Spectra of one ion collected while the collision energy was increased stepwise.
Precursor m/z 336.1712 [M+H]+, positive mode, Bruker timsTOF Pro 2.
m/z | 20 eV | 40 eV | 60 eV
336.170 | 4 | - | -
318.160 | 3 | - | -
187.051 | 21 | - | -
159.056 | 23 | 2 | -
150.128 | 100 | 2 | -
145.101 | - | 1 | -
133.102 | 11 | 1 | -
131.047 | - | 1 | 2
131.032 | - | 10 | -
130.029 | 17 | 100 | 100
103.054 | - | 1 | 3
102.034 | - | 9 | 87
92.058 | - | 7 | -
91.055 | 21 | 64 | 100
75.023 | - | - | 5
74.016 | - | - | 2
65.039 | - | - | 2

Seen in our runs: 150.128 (C10H16N+) tops the low-energy scan, 130.029 (C8H4NO+) tops the high-energy scan.
{"formula": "C20H21N3O2", "smiles": "CC(CCc1ccccc1)NC(=O)CNC(=O)c1ccc(C#N)cc1"}
